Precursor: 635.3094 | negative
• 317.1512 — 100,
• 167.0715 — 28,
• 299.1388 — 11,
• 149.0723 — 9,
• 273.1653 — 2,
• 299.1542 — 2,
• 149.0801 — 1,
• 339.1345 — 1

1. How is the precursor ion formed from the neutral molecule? [2M-H]-
2. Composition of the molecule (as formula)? C17H22N2O4
3. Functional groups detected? carboxylic acid; amide; benzene ring
4. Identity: 1-{[(4-acetamidophenyl)carbamoyl]methyl}cyclohexane-1-carboxylic acid
5. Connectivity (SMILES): CC(=O)Nc1ccc(NC(=O)CC2(C(=O)O)CCCCC2)cc1
6. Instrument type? Bruker timsTOF Pro 2
7. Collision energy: 40 eV
8. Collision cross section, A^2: 248.8
